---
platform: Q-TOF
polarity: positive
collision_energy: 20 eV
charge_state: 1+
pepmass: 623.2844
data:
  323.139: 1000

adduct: [2M+Na]+
formula: C17H20N2O3
